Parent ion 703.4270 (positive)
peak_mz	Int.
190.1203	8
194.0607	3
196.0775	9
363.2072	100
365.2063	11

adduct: [2M+Na]+
formula: C18H32N2O2S
precursor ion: C36H64N4NaO4S2+
fragments: 363.2072 C18H32N2NaO2S+, 196.0775 C8H15NNaOS+, 194.0607 C8H13NNaOS+, 190.1203 C10H17NNaO+
groups: amide; thioether; pyrrolidine
smiles: C1CN(C(=O)C(C)(C)SCC(=O)N2CCC(C)C2C)C(C)C1C
instrument: Bruker timsTOF Pro 2
collision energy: 60 eV
ccs: 263.2
